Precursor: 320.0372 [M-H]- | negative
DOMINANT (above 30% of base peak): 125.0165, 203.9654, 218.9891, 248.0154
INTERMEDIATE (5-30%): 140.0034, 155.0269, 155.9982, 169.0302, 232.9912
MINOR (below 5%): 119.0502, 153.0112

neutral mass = 321.0438
candidate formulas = C11H5F6N5 (-1.4 ppm), C10H10ClF2N5O3 (+1.4 ppm), C9H10F2N5O4P (+2.0 ppm), C8H12ClF4N5S (+2.1 ppm), C12H16ClNO5S (+2.2 ppm); 81 CHNOPSFCl formulas within 10 ppm
formula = C12H16ClNO5S
fragments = 248.0154 C9H11ClNO3S-; 218.9891 C8H8ClO3S-; 203.9654 C7H5ClO3S-; 155.0269 C8H8ClO-; 125.0165 C7H6Cl-
smiles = COc1cc(C)c(S(=O)(=O)N(C)C(C)C(=O)O)cc1Cl
instrument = Bruker timsTOF Pro 2
collision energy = 40 eV
ccs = 170.4
